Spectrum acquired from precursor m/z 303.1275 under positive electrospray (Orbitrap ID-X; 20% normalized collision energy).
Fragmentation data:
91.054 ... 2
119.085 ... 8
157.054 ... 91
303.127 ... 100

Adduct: [M+H]+
Candidate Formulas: C9H17F3N4O4 (+0.1 ppm), C15H18N4OS (+0.3 ppm), C7H20ClFN8S (-0.6 ppm), C12H25ClFO3P (-3.9 ppm), C9H21Cl2FN6 (+4.5 ppm); 19 CHNOPSFCl formulas within 5 ppm
Formula: C15H18N4OS
Fragments: 157.054 C5H9N4S+, 119.085 C9H11+
Diagnostic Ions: 91.054 = benzyl/tropylium
Name: 2-phenyl-N-{5H,6H,7H-[1,2,4]triazolo[3,4-b][1,3]thiazin-3-yl}butanamide
Smiles: CCC(C(=O)Nc1nnc2n1CCCS2)c1ccccc1
